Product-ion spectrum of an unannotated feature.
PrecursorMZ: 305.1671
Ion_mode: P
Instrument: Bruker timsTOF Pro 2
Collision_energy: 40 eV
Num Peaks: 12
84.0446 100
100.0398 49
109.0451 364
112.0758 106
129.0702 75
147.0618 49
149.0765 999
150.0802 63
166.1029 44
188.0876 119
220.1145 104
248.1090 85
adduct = [M+H]+
precursor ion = C17H22FN2O2+
diagnostic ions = 109.0451 = fluorobenzyl
formula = C17H21FN2O2
groups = amide; lactam; benzene ring; pyrrolidine; aryl fluoride
name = 1-ethyl-4-[2-(3-fluorophenyl)pyrrolidine-1-carbonyl]pyrrolidin-2-one
smiles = CCN1CC(C(=O)N2CCCC2c2cccc(F)c2)CC1=O
